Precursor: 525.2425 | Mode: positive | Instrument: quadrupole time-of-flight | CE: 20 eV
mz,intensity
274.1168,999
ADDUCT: [2M+Na]+
FORMULA: C12H17N3O3
